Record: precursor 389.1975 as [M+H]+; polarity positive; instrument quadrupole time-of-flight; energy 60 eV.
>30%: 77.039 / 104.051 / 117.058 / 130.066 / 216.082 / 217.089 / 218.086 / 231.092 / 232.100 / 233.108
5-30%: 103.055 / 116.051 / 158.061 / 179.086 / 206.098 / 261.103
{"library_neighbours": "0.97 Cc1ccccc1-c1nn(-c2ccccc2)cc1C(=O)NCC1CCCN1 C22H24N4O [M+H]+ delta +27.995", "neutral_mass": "388.1899", "formula": "C23H24N4O2", "precursor_ion": "C23H25N4O2+", "smiles": "Cc1ccccc1-c1nn(-c2ccccc2)cc1C(=O)NC1CCC(=O)N(C)C1"}
